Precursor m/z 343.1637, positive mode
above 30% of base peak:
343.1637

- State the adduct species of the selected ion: [M+Na]+
- Possible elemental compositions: C10H24N8O2S (+0.6 ppm), C18H20N6 (-1.5 ppm), C17H24N2O4 (+2.7 ppm), C16H29ClO4 (-3.0 ppm), C15H26F2N2OS (+3.4 ppm); 11 CHNOPSFCl formulas within 5 ppm
- Which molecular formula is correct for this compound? C17H24N2O4
- Total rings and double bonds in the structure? 7
- MS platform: Orbitrap ID-X
- Collision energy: stepped or merged NCE 20/30/60
